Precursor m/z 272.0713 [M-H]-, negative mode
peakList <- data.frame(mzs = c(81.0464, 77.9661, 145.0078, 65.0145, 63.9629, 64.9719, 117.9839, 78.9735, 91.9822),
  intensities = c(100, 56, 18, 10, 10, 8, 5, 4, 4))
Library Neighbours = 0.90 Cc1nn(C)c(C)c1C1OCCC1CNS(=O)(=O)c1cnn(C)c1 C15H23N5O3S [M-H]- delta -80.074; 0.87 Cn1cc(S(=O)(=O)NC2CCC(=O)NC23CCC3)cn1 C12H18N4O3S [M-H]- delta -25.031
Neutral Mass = 273.0783
Formula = C10H15N3O4S
Groups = carboxylic acid, sulfonamide, piperidine, pyrazole
Name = 1-[(1-methyl-1H-pyrazol-4-yl)sulfonyl]piperidine-3-carboxylic acid
Smiles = Cn1cc(S(=O)(=O)N2CCCC(C(=O)O)C2)cn1
Instrument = Bruker timsTOF Pro 2
Collision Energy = 60 eV
Ccs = 154.7
